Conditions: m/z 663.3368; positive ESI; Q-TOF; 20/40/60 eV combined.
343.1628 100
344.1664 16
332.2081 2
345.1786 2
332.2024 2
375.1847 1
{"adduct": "[2M+Na]+", "neutral_mass": "320.1736", "formula": "C17H24N2O4", "fragments": "343.1628 C17H24N2NaO4+", "rdbe": "7"}
